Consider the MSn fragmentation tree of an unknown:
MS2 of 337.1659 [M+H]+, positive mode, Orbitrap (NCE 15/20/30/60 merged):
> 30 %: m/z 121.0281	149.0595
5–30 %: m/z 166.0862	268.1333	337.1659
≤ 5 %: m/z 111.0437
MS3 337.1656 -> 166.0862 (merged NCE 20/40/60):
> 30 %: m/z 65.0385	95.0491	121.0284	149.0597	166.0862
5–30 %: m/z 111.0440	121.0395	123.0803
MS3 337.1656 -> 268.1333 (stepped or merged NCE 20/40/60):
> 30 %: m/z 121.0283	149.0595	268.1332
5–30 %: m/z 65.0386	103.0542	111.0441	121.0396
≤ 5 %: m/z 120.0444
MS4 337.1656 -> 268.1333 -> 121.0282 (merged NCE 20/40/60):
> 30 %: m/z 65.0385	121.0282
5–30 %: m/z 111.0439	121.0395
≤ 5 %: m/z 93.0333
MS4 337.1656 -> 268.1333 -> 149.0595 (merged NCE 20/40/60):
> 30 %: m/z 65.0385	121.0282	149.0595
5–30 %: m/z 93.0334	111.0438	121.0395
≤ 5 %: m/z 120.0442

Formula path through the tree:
C19H21N4O2+ -(C10H9N3)-> C9H12NO2+
C19H21N4O2+ -(C2H3N3)-> C17H18NO2+ -(C10H13N)-> C7H5O2+
C19H21N4O2+ -(C2H3N3)-> C17H18NO2+ -(C8H9N)-> C9H9O2+
{"formula": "C19H20N4O2", "smiles": "c1(C(Cn2nccn2)NC(=O)c2ccc(OCC)cc2)ccccc1"}
